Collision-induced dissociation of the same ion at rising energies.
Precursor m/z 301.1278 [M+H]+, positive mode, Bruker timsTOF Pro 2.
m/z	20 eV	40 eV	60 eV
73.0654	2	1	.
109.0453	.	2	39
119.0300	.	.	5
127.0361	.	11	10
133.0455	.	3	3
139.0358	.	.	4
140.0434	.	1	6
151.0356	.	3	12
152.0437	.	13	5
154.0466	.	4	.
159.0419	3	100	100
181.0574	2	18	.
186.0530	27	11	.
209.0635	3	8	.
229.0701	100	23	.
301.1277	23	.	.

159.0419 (C8H6F3+) becomes the base peak at high energy, while 229.0701 (C9H8F3N4+) holds that role at low energy.
{"fragments": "229.0701 C9H8F3N4+, 159.0419 C8H6F3+, 109.0453 C7H6F+", "formula": "C13H15F3N4O", "name": "(2S)-1-(5-{[4-(trifluoromethyl)phenyl]methyl}-2H-1,2,3,4-tetrazol-2-yl)butan-2-ol", "smiles": "CCC(O)Cn1nnc(Cc2ccc(C(F)(F)F)cc2)n1"}
